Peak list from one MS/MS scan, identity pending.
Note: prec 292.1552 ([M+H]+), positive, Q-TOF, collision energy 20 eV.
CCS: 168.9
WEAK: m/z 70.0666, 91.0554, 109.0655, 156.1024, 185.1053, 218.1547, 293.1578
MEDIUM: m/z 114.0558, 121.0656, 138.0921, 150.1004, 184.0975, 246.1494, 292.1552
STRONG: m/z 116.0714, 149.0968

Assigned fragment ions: 184.0975 C9H14NO3+; 149.0968 C10H13O+; 121.0656 C8H9O+; 116.0714 C5H10NO2+; 114.0558 C5H8NO2+
Fragment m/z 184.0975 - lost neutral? C7H8O
Which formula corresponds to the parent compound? C16H21NO4
Functional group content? carboxylic acid; amide; benzene ring; pyrrolidine
Identify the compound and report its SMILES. O(c1cccc(C)c1)C(CC)C(=O)N1CCCC1C(=O)O
